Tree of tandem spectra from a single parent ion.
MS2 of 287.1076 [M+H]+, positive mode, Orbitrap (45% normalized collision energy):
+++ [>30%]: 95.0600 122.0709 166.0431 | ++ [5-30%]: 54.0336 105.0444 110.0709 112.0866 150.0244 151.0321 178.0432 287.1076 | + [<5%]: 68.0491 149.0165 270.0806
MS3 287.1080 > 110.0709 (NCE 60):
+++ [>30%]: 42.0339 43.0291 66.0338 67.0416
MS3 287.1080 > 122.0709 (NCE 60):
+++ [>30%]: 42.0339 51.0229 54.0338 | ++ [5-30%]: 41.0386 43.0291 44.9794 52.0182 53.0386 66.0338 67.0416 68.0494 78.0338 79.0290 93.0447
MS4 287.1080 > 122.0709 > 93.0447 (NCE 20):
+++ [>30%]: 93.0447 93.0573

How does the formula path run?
C13H15N6S+ -(C8H7N3S)-> C5H8N3+
C13H15N6S+ -(C7H7N3S)-> C6H8N3+ -(CH3N)-> C5H5N2+
{"formula": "C13H14N6S", "smiles": "n1(C)nc(N)c2c1CN(c1ncnc3scc(C)c13)C2", "name": "1-methyl-5-{5-methylthieno[2,3-d]pyrimidin-4-yl}-1H,4H,5H,6H-pyrrolo[3,4-c]pyrazol-3-amine"}
